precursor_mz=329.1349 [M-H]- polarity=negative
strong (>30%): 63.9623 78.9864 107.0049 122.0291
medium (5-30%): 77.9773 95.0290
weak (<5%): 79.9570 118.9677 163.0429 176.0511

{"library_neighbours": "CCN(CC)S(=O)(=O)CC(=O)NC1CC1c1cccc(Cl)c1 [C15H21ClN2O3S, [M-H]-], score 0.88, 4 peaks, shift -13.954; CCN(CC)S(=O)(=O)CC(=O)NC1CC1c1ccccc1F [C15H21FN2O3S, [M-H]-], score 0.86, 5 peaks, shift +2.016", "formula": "C15H23FN2O3S", "fragments": "122.0291 C3H8NO2S-, 118.9677 C2HNO3S-, 78.9864 CH3O2S-, 77.9773 CH2O2S-, 63.9623 O2S-", "name": "2-(diethylsulfamoyl)-N-[2-(3-fluorophenyl)propan-2-yl]acetamide", "smiles": "CCN(CC)S(=O)(=O)CC(=O)NC(C)(C)c1cccc(F)c1", "instrument": "Bruker timsTOF Pro 2", "collision_energy": "60 eV", "ccs": "174.9"}
